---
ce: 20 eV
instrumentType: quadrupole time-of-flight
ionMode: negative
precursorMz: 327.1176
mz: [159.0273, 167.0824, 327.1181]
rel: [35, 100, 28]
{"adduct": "[M-H]-", "neutral_mass": "328.1245", "candidate_formulas": "C18H20N2O2S (+1.0 ppm), C18H17FN2O3 (+7.8 ppm), C15H22Cl2N4 (+8.3 ppm); 58 CHNOPSFCl formulas within 10 ppm", "formula": "C18H20N2O2S", "precursor_ion": "C18H19N2O2S-", "fragments": "167.0824 C8H11N2O2-, 159.0273 C10H7S-", "groups": "amide, benzene ring, thiophene", "smiles": "NC(=O)C1(CNC(=O)c2sccc2-c2ccccc2)CCCC1"}
